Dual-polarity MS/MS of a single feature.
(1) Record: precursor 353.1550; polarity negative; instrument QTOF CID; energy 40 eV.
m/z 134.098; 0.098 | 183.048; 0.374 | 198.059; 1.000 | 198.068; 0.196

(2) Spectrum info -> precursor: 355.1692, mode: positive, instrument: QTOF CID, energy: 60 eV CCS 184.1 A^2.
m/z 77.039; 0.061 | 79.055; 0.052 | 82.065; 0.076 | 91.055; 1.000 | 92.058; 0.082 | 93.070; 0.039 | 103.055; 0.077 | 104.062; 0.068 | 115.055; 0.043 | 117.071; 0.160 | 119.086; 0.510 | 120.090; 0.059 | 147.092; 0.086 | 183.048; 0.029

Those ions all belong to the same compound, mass 354.1623 from 353.1550 as [M-H]-; 354.1619 from 355.1692 as [M+H]+.
formula: C17H26N2O4S
fragments: from the [M+H]+ precursor, 119.086 C9H11+; 117.071 C9H9+; 103.055 C8H7+; 91.055 C7H7+; 82.065 C5H8N+
smiles: CC(C)c1ccc(S(=O)(=O)N2CCC(C(=O)NCCO)CC2)cc1
